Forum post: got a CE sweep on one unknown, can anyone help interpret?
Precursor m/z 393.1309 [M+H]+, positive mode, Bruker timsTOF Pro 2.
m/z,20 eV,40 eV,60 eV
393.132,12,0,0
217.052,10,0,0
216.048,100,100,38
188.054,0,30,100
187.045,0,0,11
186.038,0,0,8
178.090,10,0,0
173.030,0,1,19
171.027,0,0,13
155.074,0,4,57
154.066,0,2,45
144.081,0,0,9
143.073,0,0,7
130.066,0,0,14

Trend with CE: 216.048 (C12H10NOS+) dominant early, 188.054 (C11H10NS+) dominant late.
Fragments: 216.048 C12H10NOS+; 188.054 C11H10NS+; 178.090 C7H16NO2S+; 171.027 C11H7S+
Formula: C19H24N2O3S2
Smiles: CC1(C)CCN(C(=O)c2c(-n3cccc3)sc3c2CCC3)CCS1(=O)=O
